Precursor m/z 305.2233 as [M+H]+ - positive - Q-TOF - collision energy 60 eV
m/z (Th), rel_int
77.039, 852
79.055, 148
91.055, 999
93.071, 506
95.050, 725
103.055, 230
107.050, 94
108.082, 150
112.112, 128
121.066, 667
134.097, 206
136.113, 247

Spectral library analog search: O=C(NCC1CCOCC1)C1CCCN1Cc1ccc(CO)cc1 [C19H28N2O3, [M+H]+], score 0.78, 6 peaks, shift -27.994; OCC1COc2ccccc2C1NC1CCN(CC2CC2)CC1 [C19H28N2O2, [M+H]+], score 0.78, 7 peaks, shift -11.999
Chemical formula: C18H28N2O2
Ion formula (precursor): C18H29N2O2+
Inferred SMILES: CC(C(=O)N(C)C1CCCCC1)N1CCCc2occc2C1
